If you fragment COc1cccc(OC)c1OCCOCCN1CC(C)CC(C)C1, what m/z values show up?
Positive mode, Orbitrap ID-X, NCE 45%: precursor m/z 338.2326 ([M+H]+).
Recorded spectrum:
strong (>30%): 140.143 [C9H18N+]
medium (5-30%): 55.054 [C4H7+] 97.101 [C7H13+] 126.127 [C8H16N+]
weak (<5%): 44.049 [C2H6N+] 58.065 [C3H8N+] 69.070 [C5H9+] 72.080 [C4H10N+] 83.085 [C6H11+] 112.112 [C7H14N+]
